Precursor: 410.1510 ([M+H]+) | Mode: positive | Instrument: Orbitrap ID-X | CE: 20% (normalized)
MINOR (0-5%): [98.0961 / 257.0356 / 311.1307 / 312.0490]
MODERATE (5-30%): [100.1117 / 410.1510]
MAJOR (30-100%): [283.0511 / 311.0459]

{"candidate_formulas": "C20H22F3N3OS (+0.4 ppm), C25H19N3O3 (+2.6 ppm), C15H17F2N9O3 (+3.6 ppm), C18H27F3NO2PS (-3.7 ppm); 78 CHNOPSFCl formulas within 5 ppm", "formula": "C20H22F3N3OS", "fragments": "311.0459 C14H10F3N2OS+, 283.0511 C13H10F3N2S+, 100.1117 C6H14N+", "smiles": "CC1CCCN(C(=O)C(C)Sc2nc(-c3ccccc3)cc(C(F)(F)F)n2)C1", "name": "1-(3-methylpiperidin-1-yl)-2-{[4-phenyl-6-(trifluoromethyl)pyrimidin-2-yl]sulfanyl}propan-1-one"}
